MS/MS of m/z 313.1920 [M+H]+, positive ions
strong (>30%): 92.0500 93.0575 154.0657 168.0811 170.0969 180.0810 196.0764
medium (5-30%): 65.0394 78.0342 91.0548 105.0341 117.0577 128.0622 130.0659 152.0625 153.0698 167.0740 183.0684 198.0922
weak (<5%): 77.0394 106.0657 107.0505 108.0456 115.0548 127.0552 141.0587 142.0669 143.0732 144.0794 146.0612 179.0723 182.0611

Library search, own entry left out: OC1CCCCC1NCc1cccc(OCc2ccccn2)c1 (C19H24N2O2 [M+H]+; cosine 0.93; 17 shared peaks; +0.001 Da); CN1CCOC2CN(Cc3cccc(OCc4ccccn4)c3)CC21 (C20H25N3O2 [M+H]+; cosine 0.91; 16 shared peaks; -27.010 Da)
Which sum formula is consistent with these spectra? C19H24N2O2
Give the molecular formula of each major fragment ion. 196.0764 C13H10NO+, 183.0684 C12H9NO+, 180.0810 C13H10N+, 170.0969 C12H12N+, 168.0811 C12H10N+, 154.0657 C11H8N+, 93.0575 C6H7N+, 92.0500 C6H6N+
Informative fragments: 91.0548 = benzyl/tropylium
Rings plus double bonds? 9
Top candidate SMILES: CC1(C)CC(NCc2cccc(OCc3ccccn3)c2)CO1
MS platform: Bruker timsTOF Pro 2
Collision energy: 60 eV
CCS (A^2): 169.7
